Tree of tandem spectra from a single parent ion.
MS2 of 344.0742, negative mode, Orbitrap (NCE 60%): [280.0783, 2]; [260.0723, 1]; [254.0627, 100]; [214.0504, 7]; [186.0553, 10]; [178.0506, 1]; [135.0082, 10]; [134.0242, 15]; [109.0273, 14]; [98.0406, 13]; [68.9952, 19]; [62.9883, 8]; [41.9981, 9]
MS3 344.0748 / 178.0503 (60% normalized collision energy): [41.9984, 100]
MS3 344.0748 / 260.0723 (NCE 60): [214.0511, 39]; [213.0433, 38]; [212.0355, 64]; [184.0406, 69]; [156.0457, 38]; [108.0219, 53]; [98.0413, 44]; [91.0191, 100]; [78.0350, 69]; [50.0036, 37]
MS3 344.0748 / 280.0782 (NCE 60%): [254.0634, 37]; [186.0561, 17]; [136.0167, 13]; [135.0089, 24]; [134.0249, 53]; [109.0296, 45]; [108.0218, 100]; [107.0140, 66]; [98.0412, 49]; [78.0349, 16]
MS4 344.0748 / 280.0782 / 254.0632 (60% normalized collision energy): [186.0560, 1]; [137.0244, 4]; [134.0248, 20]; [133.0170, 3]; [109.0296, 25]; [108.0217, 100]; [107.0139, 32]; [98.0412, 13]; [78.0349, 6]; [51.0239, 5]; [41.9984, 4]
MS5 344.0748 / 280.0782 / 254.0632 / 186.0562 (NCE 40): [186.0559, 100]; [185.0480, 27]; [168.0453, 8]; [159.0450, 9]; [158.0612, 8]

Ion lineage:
C15H13F3NO5-, minus C6H5F3O2 gives C9H8NO3-
C15H13F3NO5-, minus CH2F2O2 gives C14H11FNO3-
C15H13F3NO5-, minus CHFO2 gives C14H12F2NO3-, minus C2H2 gives C12H10F2NO3-, minus CH2F2O gives C11H8NO2-
Precursor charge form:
[M-H]-
Which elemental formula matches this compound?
C15H14F3NO5
Write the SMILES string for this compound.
FC(F)(F)C1(C(=O)O)CCN(C(=O)c2ccc3c(c2)OCCO3)C1
Name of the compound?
1-(2,3-dihydro-1,4-benzodioxine-6-carbonyl)-3-(trifluoromethyl)pyrrolidine-3-carboxylic acid
